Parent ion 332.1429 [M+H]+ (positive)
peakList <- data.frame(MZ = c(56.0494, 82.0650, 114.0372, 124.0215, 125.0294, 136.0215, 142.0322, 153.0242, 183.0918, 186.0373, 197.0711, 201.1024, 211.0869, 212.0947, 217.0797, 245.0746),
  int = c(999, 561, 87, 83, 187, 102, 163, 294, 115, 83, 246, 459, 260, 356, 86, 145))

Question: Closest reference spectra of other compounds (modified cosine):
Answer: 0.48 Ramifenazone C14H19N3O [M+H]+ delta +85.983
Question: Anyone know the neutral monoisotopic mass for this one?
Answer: 331.1354
Question: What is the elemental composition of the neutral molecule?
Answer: C17H21N3O2S
Question: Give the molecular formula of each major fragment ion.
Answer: 201.1024 C12H13N2O+; 153.0242 C7H7NOS+; 142.0322 C6H8NOS+; 125.0294 C6H7NS+; 56.0494 C3H6N+
Question: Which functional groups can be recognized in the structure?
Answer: benzene ring; morpholine; pyrazole
Question: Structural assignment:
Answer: C1CN(C(=S)Cc2c(C)n(C)n(-c3ccccc3)c2=O)CCO1
Question: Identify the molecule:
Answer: 1,5-dimethyl-4-[2-(4-morpholinyl)-2-thioxoethyl]-2-phenyl-1,2-dihydro-3H-pyrazol-3-one
Question: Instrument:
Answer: Orbitrap ID-X
Question: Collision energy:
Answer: 60% (normalized)
